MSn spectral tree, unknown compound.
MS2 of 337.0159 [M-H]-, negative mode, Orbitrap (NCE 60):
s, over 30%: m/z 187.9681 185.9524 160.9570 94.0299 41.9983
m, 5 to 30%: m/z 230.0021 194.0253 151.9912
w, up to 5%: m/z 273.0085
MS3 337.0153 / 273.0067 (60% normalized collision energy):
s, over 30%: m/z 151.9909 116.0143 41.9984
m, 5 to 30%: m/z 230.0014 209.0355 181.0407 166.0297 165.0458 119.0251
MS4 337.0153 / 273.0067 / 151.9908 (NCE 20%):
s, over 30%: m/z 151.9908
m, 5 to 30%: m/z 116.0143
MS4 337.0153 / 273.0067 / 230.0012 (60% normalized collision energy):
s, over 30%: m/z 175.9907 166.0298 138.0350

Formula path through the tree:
C15H11Cl2N2O3-, minus C2H5Cl gives C13H6ClN2O3-, minus C6H3NO2 gives C7H3ClNO-
C15H11Cl2N2O3-, minus C2H5Cl gives C13H6ClN2O3-, minus CHNO gives C12H5ClNO2-
1. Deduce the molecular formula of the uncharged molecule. C15H12Cl2N2O3
2. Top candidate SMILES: O=C(NC1CCOc2c1ccc(Cl)c2Cl)c1cccc(=O)[nH]1
